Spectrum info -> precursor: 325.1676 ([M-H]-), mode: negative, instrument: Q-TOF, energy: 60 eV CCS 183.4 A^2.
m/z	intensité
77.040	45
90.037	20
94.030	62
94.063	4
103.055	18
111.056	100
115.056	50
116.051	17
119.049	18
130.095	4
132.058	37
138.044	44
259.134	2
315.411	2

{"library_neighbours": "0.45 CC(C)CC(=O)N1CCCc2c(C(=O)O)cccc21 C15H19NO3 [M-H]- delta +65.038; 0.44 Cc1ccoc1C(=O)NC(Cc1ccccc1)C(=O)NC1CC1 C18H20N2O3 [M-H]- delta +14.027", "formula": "C18H22N4O2", "fragments": "138.044 C6H6N2O2-; 132.058 C7H6N3-; 115.056 C9H7-; 111.056 C5H7N2O-; 103.055 C8H7-; 94.030 C5H4NO-; 90.037 C6H4N-; 77.040 C6H5-", "rdbe": "10", "smiles": "Cc1cc(C(=O)NC(Cc2ccccc2)C(=O)NC2CC2)n(C)n1"}
